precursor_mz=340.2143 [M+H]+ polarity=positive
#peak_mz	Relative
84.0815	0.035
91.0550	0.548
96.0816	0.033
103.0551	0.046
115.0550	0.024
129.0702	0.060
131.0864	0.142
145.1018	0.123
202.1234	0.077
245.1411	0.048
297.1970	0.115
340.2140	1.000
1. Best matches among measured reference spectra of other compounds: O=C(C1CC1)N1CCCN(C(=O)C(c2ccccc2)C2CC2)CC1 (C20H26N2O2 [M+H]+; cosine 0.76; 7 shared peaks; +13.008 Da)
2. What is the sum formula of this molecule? C19H25N5O
3. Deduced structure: C1CC(CNC(=O)Cn2nnnc2C2CCCC2)(c2ccccc2)C1
4. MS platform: Bruker timsTOF Pro 2
5. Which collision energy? stepped 20/40/60 eV
6. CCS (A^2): 182.8
